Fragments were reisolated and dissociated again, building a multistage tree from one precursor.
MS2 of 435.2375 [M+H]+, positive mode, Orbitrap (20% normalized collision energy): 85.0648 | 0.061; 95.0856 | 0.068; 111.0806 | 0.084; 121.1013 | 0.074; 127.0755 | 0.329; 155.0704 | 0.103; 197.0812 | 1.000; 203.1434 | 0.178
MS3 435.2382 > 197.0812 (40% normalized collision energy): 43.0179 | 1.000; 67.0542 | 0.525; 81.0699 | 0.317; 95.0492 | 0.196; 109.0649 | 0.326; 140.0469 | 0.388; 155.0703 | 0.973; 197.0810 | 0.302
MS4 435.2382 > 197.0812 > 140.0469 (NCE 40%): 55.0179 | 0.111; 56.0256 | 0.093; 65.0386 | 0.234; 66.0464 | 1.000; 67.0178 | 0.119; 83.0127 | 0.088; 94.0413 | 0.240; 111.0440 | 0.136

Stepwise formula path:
C24H35O7+ -(C14H22O3)-> C10H13O4+ -(C3H5O)-> C7H8O3+
Q: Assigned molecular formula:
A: C24H34O7
Q: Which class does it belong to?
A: Fatty alcohols
Q: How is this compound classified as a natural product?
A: Polyketides > Linear polyketides
Q: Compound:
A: Verrucosidinol
Q: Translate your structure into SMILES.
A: COc1c(C)c(C(C)(O)C(O)C(C)=CC(C)=CC2(C)OC(C)C3(C)OC23)oc(=O)c1C
Q: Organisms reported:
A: Penicillium aurantiogriseum
